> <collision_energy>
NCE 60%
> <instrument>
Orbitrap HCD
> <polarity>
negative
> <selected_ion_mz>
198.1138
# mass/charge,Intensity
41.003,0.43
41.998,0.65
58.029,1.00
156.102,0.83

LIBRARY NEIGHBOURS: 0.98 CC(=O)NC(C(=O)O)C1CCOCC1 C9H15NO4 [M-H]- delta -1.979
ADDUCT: [M-H]-
FORMULA: C10H17NO3
FRAGMENTS: 58.029 C2H4NO-, 41.998 CNO-, 41.003 C2HO-
SMILES: O=C(C)NC1(C(=O)O)CCCCCC1
